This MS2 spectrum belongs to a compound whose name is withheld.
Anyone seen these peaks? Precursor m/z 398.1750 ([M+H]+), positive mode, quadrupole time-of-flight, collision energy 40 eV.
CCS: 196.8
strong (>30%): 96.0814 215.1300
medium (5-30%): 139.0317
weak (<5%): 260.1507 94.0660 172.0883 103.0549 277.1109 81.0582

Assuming [M+H]+, subtracting the adduct gives 398.1750 - 1.0073 = 397.1677 Da for the neutral.
Tolerance 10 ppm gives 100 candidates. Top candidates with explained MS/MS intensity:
C16H21F2N7O3 +0.8 ppm, 100%
C18H27N3O5S +1.5 ppm, 100%
C19H23N7OS -1.9 ppm, 100%
C21H24ClN5O +2.0 ppm, 100%
C20H24N5O2P +2.4 ppm, 100%
The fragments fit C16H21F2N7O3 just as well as C21H24ClN5O, but the true formula is C21H24ClN5O (+2.0 ppm, RDBE 12).
What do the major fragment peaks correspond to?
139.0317 C8H8Cl+, loss of C13H17N5O
96.0814 C6H10N+, loss of C15H15ClN4O
Structural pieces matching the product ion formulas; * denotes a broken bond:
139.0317 *C(C)c1ccccc1Cl
96.0814 *CN1CCC(*)CC1
Structure: CC(NC(=O)CN1CCC(c2nnc3ccccn23)CC1)c1ccccc1Cl (C21H24ClN5O).
